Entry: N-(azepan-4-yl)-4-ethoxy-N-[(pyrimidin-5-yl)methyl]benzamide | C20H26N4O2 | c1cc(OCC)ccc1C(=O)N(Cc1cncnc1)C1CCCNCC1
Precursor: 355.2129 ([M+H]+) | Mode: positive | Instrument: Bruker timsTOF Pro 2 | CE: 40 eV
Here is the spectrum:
93.0339 7 (C6H5O+), 98.0968 20 (C6H12N+), 121.0289 90 (C7H5O2+), 149.0603 100 (C9H9O2+)
